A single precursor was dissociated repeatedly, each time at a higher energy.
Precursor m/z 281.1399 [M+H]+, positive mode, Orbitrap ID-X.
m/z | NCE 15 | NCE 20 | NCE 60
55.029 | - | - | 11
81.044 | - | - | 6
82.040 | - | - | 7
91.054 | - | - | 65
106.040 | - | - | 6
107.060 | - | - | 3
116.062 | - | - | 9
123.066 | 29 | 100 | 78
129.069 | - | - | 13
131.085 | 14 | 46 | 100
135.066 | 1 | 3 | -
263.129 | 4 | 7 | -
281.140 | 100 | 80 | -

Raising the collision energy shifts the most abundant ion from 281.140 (C16H17N4O+) to 131.085 (C10H11+).
Major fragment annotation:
131.085 C10H11+, 129.069 C10H9+, 123.066 C5H7N4+, 91.054 C7H7+
Composition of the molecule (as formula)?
C16H16N4O
Propose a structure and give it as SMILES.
Cn1cc(C#N)c(NC(=O)C2CCc3ccccc3C2)n1
